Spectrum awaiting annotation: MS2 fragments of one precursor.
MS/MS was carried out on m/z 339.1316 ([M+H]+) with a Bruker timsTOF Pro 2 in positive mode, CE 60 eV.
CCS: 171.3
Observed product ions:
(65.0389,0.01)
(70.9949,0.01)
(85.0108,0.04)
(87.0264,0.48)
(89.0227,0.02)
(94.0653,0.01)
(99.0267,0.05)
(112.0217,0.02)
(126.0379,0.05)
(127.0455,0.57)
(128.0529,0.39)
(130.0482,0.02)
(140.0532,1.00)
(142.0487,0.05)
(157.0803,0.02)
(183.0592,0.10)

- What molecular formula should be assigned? C15H22N4OS2
- Give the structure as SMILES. Cc1nc(C)c(CCNC(=O)NCCc2nc(C)c(C)s2)s1
- Proper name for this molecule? 1-[2-(4,5-dimethyl-1,3-thiazol-2-yl)ethyl]-3-[2-(2,4-dimethyl-1,3-thiazol-5-yl)ethyl]urea
